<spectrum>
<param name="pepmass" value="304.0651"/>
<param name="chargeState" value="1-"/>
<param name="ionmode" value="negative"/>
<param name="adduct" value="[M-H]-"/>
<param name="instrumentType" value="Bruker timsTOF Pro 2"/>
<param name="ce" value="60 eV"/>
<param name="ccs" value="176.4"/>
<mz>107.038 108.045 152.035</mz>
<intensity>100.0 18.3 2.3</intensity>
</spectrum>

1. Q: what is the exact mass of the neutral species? 305.0722
2. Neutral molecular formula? C15H15NO4S
3. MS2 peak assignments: 108.045 C6H6NO-; 107.038 C6H5NO-
4. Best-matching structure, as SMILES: c1(CC(=O)Nc2ccc(C(=O)OCC)cc2O)ccsc1
